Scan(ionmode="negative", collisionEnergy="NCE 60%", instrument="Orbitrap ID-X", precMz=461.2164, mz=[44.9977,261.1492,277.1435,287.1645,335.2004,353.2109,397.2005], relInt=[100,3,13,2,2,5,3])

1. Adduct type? [M+HCOO]-
2. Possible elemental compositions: C18H37ClO8 (+1.2 ppm), C24H32O6 (-4.1 ppm), C16H32F3N4O3P (+4.3 ppm), C25H30F2O3 (+4.6 ppm); 51 CHNOPSFCl formulas within 5 ppm
3. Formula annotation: C24H32O6
4. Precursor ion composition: C25H33O8-
5. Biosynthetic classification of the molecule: Terpenoids / Steroids / Bufadienolides
6. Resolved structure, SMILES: CC12CCC(O)CC1CCC1C2C(=O)C(O)C2(C)C(c3ccc(=O)oc3)CCC12O
